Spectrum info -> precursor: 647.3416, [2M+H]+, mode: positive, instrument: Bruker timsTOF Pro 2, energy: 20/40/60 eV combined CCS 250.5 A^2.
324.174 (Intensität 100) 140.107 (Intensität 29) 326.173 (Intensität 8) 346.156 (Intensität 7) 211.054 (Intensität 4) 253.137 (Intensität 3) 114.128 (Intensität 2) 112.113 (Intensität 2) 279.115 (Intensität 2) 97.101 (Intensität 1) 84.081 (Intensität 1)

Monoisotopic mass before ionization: 323.1667. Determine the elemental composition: C16H25N3O2S. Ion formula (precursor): C32H51N6O4S2+. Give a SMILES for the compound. CCNC(=O)c1cc(NC(=O)N2CCCCCCC2)c(C)s1.
